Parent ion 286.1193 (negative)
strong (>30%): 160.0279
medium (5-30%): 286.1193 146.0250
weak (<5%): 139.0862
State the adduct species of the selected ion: [M-H]-. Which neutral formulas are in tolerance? C15H17N3O3 (-1.4 ppm), C8H17N9OS (-3.8 ppm), C8H14FN9O2 (+3.9 ppm), C8H23ClN5O2P (-4.2 ppm), C8H22N3O6P (+6.8 ppm); 25 CHNOPSFCl formulas within 10 ppm. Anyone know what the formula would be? C15H17N3O3. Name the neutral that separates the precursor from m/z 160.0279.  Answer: C7H12NO. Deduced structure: O=C(Cn1[nH]c(=O)c2ccccc2c1=O)NCC1CCC1. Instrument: Bruker timsTOF Pro 2. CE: 20 eV. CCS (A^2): 170.3.
